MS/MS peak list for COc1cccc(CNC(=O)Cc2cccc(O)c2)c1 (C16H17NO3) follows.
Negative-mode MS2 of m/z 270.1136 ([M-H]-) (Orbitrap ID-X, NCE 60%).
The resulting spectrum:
(41.998, 6) "CNO-"
(65.040, 16) "C5H5-"
(79.055, 11) "C6H7-"
(106.043, 6) "C7H6O-"
(107.050, 100) "C7H7O-"
(121.030, 3)
